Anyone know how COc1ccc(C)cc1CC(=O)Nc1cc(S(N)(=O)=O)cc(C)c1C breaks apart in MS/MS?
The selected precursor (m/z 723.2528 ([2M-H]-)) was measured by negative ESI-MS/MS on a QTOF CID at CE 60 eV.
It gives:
225.034 1.00 C9H9N2O3S-
135.083 0.15 C9H11O-
199.053 0.09 C8H11N2O2S-
199.056 0.07
